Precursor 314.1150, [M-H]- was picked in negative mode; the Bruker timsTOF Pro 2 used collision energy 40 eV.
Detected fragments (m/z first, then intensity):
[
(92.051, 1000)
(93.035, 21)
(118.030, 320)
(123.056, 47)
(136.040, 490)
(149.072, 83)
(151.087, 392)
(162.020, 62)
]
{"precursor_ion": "C16H16N3O4-", "formula": "C16H17N3O4", "groups": "carboxylic acid, amide, benzene ring", "smiles": "CCc1n[nH]c(=O)c(C(=O)Nc2ccc(C(=O)O)cc2)c1CC"}
